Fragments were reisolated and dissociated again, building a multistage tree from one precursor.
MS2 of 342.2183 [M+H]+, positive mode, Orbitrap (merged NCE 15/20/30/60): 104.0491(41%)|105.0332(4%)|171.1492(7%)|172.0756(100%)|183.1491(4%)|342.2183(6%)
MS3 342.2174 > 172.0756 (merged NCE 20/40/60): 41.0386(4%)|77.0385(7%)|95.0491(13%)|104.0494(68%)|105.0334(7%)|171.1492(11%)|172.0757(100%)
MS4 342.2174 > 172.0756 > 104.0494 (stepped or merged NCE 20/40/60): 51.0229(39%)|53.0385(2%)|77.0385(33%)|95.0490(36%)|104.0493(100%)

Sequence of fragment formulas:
C20H28N3O2+ -(C9H18N2O)-> C11H10NO+
What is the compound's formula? C20H27N3O2. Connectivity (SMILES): C(C1CCCO1)N1CCN(Cc2oc(-c3ccccc3)nc2C)CC1.
